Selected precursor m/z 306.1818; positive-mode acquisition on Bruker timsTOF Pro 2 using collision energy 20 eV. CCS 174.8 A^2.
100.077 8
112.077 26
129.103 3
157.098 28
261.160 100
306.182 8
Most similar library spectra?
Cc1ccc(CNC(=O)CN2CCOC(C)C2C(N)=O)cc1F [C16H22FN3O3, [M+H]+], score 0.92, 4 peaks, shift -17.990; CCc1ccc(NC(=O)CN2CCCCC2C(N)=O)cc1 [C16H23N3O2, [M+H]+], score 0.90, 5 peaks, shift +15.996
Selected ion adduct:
[M+H]+
Deduce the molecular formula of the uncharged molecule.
C16H23N3O3
Which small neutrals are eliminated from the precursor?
CH3NO (formamide (or NH3 + CO)) to 261.160
Diagnostic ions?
100.077 = methylene-morpholinium
Enter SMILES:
CCc1cccc(NC(=O)CN2CCOC(C)C2C(N)=O)c1
Substance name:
(2R,3S)-4-{[(3-ethylphenyl)carbamoyl]methyl}-2-methylmorpholine-3-carboxamide
